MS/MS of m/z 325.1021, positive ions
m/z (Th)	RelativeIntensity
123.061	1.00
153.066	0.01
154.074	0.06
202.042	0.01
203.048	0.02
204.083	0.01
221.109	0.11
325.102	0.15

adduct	[M+H]+
candidate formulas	C15H17FN2O3S (+1.3 ppm), C17H18ClFO3 (+6.1 ppm), C11H17FN2O8 (-6.4 ppm), C7H13F5N6O3 (-6.5 ppm); 74 CHNOPSFCl formulas within 10 ppm
formula	C15H17FN2O3S
precursor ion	C15H18FN2O3S+
smiles	c1(F)cc(CS(=O)C(C)C(=O)Nc2cc(C)no2)ccc1C
instrument	Bruker timsTOF Pro 2
collision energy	20 eV
ccs	163.5
